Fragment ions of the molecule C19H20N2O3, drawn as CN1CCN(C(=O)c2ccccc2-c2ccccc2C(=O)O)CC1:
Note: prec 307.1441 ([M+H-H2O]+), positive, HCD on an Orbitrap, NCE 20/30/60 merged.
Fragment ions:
strong, >30% at m/z 127.0864 / 153.0695 / 181.0647 / 307.1451.
medium, 5-30% at m/z 70.0283 / 98.0835 / 99.0914 / 237.0314 / 238.0300 / 246.0354.
